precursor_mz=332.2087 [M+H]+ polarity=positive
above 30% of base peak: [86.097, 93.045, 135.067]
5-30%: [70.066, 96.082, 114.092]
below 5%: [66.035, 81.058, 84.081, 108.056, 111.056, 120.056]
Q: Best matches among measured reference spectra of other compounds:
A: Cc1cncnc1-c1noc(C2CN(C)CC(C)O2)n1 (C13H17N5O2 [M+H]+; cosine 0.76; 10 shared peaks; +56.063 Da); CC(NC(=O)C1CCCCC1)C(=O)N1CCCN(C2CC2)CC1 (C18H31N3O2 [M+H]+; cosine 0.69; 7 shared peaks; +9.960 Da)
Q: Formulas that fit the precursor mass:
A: C14H26FN5O3 (-1.6 ppm), C17H25N5O2 (+1.8 ppm), C15H30N3O3P (-3.2 ppm), C11H27F2N5O4 (-5.1 ppm), C14H26F5N3 (-9.9 ppm); 17 CHNOPSFCl formulas within 10 ppm
Q: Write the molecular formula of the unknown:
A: C17H25N5O2
Q: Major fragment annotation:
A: 135.067 C6H7N4+; 114.092 C6H12NO+; 96.082 C6H10N+; 93.045 C5H5N2+; 86.097 C5H12N+; 84.081 C5H10N+; 70.066 C4H8N+; 66.035 C4H4N+
Q: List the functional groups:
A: tertiary amine, pyridine, morpholine
Q: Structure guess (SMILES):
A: CC1CN(C)CC(c2nc(-c3ccc(NC(C)(C)C)cn3)no2)O1
Q: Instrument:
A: Bruker timsTOF Pro 2
Q: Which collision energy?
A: 60 eV
Q: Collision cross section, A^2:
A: 192.5
